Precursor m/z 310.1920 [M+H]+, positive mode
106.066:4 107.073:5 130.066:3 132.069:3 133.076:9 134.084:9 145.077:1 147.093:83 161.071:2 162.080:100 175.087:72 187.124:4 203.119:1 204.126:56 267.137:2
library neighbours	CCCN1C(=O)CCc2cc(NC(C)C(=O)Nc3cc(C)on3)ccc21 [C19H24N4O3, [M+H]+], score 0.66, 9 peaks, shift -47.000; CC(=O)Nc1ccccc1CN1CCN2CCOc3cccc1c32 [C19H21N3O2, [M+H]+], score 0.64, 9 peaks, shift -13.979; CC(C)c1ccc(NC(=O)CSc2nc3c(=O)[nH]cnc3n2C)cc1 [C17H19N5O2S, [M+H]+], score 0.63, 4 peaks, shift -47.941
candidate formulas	C19H23N3O (+2.0 ppm), C9H24FN9S (-3.9 ppm), C12H20FN9 (+7.0 ppm); 16 CHNOPSFCl formulas within 10 ppm
formula	C19H23N3O
smiles	CCCN1C(=O)CCc2cc(NCc3ccc(C)cn3)ccc21
instrument	Bruker timsTOF Pro 2
collision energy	40 eV
ccs	184.8
